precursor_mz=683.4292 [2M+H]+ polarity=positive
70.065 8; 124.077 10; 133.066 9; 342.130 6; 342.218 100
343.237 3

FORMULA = C20H27N3O2
FRAGMENTS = 342.218 C20H28N3O2+, 124.077 C7H10NO+, 70.065 C4H8N+
SMILES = Cc1ccc(C)c(C2CCCN2C(=O)NCc2cc(C(C)C)no2)c1
INSTRUMENT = Bruker timsTOF Pro 2
COLLISION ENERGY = stepped 20/40/60 eV
CCS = 249.9
